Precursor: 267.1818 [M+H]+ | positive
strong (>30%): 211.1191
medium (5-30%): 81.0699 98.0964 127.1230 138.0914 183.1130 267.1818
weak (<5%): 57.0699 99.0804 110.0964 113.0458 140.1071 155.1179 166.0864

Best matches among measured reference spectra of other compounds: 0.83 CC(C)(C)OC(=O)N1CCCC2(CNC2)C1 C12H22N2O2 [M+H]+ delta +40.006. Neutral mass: 266.1743. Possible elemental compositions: C13H22N4O2 (+0.9 ppm), C10H23FN4O3 (-3.4 ppm), C8H23ClN8 (+4.1 ppm). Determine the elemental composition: C13H22N4O2. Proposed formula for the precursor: C13H23N4O2+. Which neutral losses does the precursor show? C4H8 (butene) to 211.1191. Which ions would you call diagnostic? 57.0699 = butyl cation. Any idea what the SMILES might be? CC(C)(C)n1cc(C(=O)NCC2CCCCO2)nn1. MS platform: Orbitrap ID-X. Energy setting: 20% (normalized).
